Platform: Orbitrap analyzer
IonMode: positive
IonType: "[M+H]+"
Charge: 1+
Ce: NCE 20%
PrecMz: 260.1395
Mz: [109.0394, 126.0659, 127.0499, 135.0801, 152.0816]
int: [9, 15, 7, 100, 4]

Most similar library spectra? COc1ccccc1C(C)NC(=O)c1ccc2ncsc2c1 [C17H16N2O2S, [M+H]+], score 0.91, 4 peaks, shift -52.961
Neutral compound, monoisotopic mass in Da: 259.1321
Which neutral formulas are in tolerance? C6H19ClFN7O (-0.5 ppm), C14H17N3O2 (+0.6 ppm), C11H21ClF3N (+2.9 ppm), C11H18FN3O3 (-3.8 ppm), C9H18ClN7 (+3.9 ppm); 7 CHNOPSFCl formulas within 5 ppm
Formula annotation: C14H17N3O2
Annotated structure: COc1ccc(C(C)NC(=O)c2ccn(C)n2)cc1
